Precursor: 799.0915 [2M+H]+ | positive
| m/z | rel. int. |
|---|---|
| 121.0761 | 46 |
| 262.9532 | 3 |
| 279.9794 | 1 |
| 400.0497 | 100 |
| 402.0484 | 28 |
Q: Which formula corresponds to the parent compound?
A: C17H13ClF3N3OS
Q: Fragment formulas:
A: 121.0761 C7H9N2+
Q: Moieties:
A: amide; benzene ring; thiophene; pyrazole; trifluoromethyl; aryl chloride
Q: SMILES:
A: O=C(NC1CCc2cn[nH]c2C1)c1sc2cc(C(F)(F)F)ccc2c1Cl
Q: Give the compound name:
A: 3-chloro-N-(4,5,6,7-tetrahydro-1H-indazol-6-yl)-6-(trifluoromethyl)-1-benzothiophene-2-carboxamide
Q: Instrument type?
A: Bruker timsTOF Pro 2
Q: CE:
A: stepped 20/40/60 eV
Q: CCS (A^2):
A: 245.6
